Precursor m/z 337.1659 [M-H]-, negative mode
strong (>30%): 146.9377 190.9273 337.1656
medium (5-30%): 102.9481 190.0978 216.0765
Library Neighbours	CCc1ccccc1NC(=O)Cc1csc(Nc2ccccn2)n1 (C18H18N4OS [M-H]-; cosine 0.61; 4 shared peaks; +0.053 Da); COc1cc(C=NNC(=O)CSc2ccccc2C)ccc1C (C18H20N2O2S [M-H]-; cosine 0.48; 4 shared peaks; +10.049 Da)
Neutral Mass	338.1743
Candidate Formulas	C18H26O6 (+0.7 ppm), C16H26ClF3N2 (-1.4 ppm), C11H23F5N4O2 (-2.8 ppm), C19H22N4O2 (-3.3 ppm); 20 CHNOPSFCl formulas within 5 ppm
Formula	C19H22N4O2
Instrument	Orbitrap ID-X
Collision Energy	20% (normalized)
